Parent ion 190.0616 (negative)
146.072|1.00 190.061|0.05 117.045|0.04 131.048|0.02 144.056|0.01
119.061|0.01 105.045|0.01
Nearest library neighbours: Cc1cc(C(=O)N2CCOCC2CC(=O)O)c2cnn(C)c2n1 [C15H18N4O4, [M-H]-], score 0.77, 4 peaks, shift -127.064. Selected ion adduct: [M-H]-. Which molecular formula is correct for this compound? C9H9N3O2. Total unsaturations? 7. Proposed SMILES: Cc1cnc2nn(CC(=O)O)cc2c1. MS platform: Orbitrap ID-X. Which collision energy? 20% (normalized).
